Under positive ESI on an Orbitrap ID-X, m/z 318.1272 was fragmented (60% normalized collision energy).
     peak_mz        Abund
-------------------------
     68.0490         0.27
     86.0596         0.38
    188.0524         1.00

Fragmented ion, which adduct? [M+H]+
Neutral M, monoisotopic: 317.1198
Formula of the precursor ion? C16H20N3O2S+
Product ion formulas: 188.0524 C11H10NS+, 86.0596 C4H8NO+, 68.0490 C4H6N+
What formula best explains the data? C16H19N3O2S
Hydrogen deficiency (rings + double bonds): 9
Substructures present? amide; alcohol; secondary amine; benzene ring; pyrrolidine; thiazole
Best-matching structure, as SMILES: n1csc(-c2ccc(CNC(=O)C3CC(O)CN3)cc2)c1C
